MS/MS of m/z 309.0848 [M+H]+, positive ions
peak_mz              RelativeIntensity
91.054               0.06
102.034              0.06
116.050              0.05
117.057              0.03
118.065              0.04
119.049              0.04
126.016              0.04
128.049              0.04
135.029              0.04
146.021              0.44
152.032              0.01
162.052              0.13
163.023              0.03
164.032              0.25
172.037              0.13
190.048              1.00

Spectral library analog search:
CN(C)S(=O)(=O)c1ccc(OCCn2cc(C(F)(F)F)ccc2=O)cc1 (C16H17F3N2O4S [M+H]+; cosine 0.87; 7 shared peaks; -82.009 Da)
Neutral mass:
308.0773
Assigned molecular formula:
C15H11F3N2O2
Which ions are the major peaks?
190.048 C8H7F3NO+, 164.032 C6H5F3NO+, 146.021 C6H3F3N+
Candidate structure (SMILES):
c1(OCCn2cc(C(F)(F)F)ccc2=O)ccc(C#N)cc1
MS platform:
Bruker timsTOF Pro 2
CE:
40 eV
CCS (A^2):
171.8
